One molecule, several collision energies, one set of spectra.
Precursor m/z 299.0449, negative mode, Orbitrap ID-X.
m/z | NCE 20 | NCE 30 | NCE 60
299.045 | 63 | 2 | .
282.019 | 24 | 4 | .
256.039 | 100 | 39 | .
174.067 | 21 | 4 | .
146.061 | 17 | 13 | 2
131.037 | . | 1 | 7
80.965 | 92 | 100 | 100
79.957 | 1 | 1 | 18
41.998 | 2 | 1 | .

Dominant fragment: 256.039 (C9H10N3O4S-) at low energy, 80.965 (HO3S-) at high energy.
Adduct: [M-H]-
Formula: C10H12N4O5S
Class: Indoles and derivatives
Name: Carbazochrome sulfonic acid
Smiles: CN1c2cc(O)c(N=NC(N)=O)cc2CC1S(=O)(=O)O
